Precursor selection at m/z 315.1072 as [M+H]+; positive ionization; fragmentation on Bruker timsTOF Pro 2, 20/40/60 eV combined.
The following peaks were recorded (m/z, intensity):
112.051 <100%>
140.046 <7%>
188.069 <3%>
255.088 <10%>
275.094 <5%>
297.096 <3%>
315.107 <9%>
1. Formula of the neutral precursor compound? C13H13F3N4O2
2. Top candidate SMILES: Cc1cccc(C(F)(F)F)c1NC(=O)Cn1ncn(C)c1=O
3. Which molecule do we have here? 2-(4-methyl-5-oxo-4,5-dihydro-1H-1,2,4-triazol-1-yl)-N-[2-methyl-6-(trifluoromethyl)phenyl]acetamide
